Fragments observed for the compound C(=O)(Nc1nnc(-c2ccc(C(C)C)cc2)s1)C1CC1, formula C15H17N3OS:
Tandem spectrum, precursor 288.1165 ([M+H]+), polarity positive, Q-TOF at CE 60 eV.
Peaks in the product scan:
dominant (> 30 %): 130.066 / 204.060
intermediate (5–30 %): 75.003 / 91.055 / 103.042 / 103.055 / 104.052 / 136.023 / 146.097 / 162.038 / 177.037 / 178.044 / 178.069
minor (≤ 5 %): 77.040 / 109.012 / 119.061 / 129.058 / 145.082 / 161.017 / 220.091
